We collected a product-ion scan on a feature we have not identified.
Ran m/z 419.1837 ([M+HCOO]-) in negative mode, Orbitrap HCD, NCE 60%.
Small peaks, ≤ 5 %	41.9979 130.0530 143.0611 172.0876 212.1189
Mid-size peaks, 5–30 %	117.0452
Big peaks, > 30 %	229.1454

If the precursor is [M+HCOO]-, then M = 419.1837 - 44.9982 = 374.1855 Da.
Elemental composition C21H22N6O (0.0 ppm, RDBE 14), picked from 39 formulas within 5 ppm.
Major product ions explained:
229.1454 C13H17N4-, loss of C9H6N2O3
212.1189 C13H14N3-, loss of C9H9N3O3
117.0452 C7H5N2-, loss of C15H18N4O3
We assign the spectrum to Glasdegib, formula C21H22N6O, SMILES CN1CCC(NC(=O)Nc2ccc(C#N)cc2)CC1c1nc2ccccc2[nH]1.
